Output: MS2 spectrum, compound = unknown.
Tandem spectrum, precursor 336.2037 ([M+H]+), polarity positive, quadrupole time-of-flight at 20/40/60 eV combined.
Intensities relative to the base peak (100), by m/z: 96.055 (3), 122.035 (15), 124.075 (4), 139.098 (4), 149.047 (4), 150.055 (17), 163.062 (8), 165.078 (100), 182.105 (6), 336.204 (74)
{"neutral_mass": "335.1957", "precursor_ion": "C16H26N5O3+", "fragments": "182.105 C7H12N5O+, 165.078 C7H9N4O+, 163.062 C7H7N4O+, 124.075 C7H10NO+, 122.035 C5H4N3O+", "formula": "C16H25N5O3", "rdbe": "7", "groups": "carboxylic acid; aniline nitrogen; urea; pyrimidine", "smiles": "CC(NC(=O)Nc1cnc(N(C)C)nc1)C1CC(C(=O)O)C1(C)C"}
